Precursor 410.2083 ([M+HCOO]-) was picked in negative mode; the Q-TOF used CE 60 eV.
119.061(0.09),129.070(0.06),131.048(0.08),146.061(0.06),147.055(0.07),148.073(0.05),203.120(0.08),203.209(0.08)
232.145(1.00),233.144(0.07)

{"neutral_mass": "365.2103", "candidate_formulas": "C22H27N3O2 (-0.6 ppm), C15H24FN9O (+3.6 ppm), C20H32NO3P (-5.2 ppm); 32 CHNOPSFCl formulas within 10 ppm", "formula": "C22H27N3O2", "fragments": "232.145 C13H18N3O-; 203.120 C12H15N2O-; 119.061 C7H7N2-", "smiles": "Cc1cncc(CNC(=O)C2CCN(C(=O)CCc3ccccc3)CC2)c1"}
